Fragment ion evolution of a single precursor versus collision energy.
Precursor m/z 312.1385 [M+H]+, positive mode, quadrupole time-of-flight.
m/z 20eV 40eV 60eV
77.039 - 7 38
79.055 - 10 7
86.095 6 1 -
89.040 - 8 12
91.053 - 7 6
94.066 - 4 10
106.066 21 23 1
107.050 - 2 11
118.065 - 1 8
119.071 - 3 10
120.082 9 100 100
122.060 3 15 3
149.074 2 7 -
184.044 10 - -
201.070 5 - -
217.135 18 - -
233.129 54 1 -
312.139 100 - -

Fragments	217.135 C13H17N2O+; 122.060 C7H8NO+; 106.066 C7H8N+; 89.040 C7H5+; 79.055 C6H7+; 77.039 C6H5+
Formula	C14H21N3O3S
Smiles	C1(CNC(=O)NCc2ccc(S(=O)(=O)NC)cc2)CCC1
Name	3-(cyclobutylmethyl)-1-{[4-(methylsulfamoyl)phenyl]methyl}urea
